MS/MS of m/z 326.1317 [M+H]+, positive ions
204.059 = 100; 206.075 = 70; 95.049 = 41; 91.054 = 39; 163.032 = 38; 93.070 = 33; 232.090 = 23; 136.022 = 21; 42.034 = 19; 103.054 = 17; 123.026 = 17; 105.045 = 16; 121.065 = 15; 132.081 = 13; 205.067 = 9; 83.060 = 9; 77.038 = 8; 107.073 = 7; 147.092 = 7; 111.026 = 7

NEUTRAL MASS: 325.1249
CANDIDATE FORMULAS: C16H21FNO3P (+0.4 ppm), C18H19N3OS (-1.4 ppm), C13H22F2NO4P (-3.2 ppm); 22 CHNOPSFCl formulas within 5 ppm
FORMULA: C18H19N3OS
SMILES: Cc1cccc(-n2c(C)nnc2SCCOc2ccccc2)c1
INSTRUMENT: Orbitrap ID-X
COLLISION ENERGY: NCE 60%
